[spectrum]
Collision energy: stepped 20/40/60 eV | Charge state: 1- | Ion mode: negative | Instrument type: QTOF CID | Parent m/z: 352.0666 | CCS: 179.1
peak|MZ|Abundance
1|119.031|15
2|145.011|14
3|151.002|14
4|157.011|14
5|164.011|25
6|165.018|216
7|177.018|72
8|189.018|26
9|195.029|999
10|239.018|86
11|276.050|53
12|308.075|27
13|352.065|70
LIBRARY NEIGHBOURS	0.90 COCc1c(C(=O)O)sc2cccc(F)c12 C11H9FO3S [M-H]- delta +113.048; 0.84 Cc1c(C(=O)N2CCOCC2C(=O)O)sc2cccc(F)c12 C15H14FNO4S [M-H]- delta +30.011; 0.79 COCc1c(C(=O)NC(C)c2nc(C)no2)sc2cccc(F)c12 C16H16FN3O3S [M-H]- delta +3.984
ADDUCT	[M-H]-
CANDIDATE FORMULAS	C8H18ClF2N5O4S (+0.8 ppm), C16H16FNO5S (+1.6 ppm), C13H17F2NO6S (-1.7 ppm), C10H12N9O4P (-3.1 ppm); 111 CHNOPSFCl formulas within 10 ppm
FORMULA	C16H16FNO5S
SMILES	COCc1c(C(=O)N2CCOCC2C(=O)O)sc2cccc(F)c12
